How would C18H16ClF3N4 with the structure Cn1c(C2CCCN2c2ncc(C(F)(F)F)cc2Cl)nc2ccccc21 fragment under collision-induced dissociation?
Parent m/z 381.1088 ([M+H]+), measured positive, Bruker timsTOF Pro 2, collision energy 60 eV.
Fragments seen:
strong: 133.077, 169.077, 170.085, 179.983, 185.108, 249.041 | medium: 92.050, 131.061, 155.061, 157.076, 183.093, 197.994, 206.994, 209.010, 213.064, 221.010, 232.014, 234.017
